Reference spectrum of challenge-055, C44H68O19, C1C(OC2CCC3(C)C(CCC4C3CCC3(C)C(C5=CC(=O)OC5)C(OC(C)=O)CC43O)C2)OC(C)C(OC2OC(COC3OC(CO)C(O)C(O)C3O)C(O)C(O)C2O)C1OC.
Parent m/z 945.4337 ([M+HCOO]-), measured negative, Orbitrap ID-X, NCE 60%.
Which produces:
59.0135 = 42 | 71.0135 = 100 | 73.0291 = 31 | 85.0291 = 54 | 101.0240 = 60 | 113.0241 = 25
